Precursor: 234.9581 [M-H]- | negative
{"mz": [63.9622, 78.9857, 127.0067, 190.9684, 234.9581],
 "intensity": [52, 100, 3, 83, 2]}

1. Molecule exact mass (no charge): 235.9659
2. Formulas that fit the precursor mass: C9HClF4O (+0.7 ppm), C6H5ClN2O4S (-2.0 ppm), C7H6ClFN2S2 (+3.7 ppm); 9 CHNOPSFCl formulas within 5 ppm
3. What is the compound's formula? C6H5ClN2O4S
4. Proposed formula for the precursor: C6H4ClN2O4S-
5. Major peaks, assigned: 190.9684 C5H4ClN2O2S-, 78.9857 CH3O2S-, 63.9622 O2S-
6. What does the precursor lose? CO2 (carbon dioxide) to 190.9684
7. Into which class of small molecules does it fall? Diazines / Pyrimidines and pyrimidine derivatives
8. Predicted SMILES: n1cc(Cl)c(C(=O)O)nc1S(C)(=O)=O
9. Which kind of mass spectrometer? Orbitrap ID-X, MSn scans merged into one pseudo-MS2
10. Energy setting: merged NCE 15/20/40/60
